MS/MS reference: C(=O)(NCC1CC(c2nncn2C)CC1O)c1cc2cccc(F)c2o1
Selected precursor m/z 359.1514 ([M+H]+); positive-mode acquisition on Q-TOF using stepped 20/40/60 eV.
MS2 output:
77.039 39 C6H5+
79.055 48 C6H7+
84.056 56 C3H6N3+
107.030 77 C7H4F+
134.072 24 C7H8N3+
146.072 68 C8H8N3+
147.080 101
148.087 40 C8H10N3+
160.088 24
162.103 532
163.020 307 C9H4FO2+
180.046 27 C9H7FNO2+
240.082 35 C15H11FNO+
323.131 38 C18H16FN4O+
341.142 470 C18H18FN4O2+
359.152 999 C18H20FN4O3+
CCS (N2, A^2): 186.9
